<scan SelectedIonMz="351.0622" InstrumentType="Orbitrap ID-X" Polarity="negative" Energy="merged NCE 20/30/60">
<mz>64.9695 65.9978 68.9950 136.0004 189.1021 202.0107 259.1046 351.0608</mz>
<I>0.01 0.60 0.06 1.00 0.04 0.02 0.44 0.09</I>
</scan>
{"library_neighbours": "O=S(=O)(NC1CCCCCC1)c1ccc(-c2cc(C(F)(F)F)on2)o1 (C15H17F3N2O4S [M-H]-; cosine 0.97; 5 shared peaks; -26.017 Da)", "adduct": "[M-H]-", "formula": "C13H15F3N2O4S", "fragments": "136.0004 C4HF3NO-; 68.9950 CF3-; 65.9978 C3NO-", "name": "N-(3-METHYLBUTYL)-5-[5-(TRIFLUOROMETHYL)-1,2-OXAZOL-3-YL]FURAN-2-SULFONAMIDE", "smiles": "O=S(=O)(NCCC(C)C)c1ccc(-c2cc(C(F)(F)F)on2)o1"}
